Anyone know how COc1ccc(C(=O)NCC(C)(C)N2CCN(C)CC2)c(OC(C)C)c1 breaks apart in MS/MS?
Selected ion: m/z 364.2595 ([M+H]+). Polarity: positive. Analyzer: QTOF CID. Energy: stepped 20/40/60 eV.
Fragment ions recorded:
151.0395 [100] C8H7O3+, 364.2600 [37] C20H34N3O3+, 264.1597 [23] C15H22NO3+, 222.1127 [9] C12H16NO3+, 101.1076 [5] C5H13N2+, 193.0863 [4] C11H13O3+, 95.0496 [4] C6H7O+
